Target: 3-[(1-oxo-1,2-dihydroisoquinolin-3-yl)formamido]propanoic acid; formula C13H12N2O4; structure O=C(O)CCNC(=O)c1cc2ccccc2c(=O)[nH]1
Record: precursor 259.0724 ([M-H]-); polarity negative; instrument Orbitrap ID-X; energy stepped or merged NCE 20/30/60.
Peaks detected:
{"mzs": [41.9981, 144.0448, 187.0506, 259.0719],
 "intensities": [31, 51, 100, 17],
 "ion": ["CNO-", "C9H6NO-", "C10H7N2O2-", "C13H11N2O4-"]}
